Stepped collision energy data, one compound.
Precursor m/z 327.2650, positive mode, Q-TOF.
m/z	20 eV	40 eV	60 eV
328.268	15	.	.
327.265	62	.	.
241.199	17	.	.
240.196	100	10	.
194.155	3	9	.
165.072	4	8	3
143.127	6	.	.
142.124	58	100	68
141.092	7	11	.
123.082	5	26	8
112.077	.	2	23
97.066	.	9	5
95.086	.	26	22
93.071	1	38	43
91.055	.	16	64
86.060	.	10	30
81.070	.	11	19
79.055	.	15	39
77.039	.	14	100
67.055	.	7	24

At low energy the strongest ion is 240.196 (C14H26NO2+), but at high energy 77.039 (C6H5+) outgrows it.
Question: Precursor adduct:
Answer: [M+H]+
Question: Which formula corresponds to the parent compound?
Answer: C18H34N2O3
Question: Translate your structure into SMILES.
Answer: CCOC1CC(NCC(C)(C)N2CCOCC2)C12CCOCC2
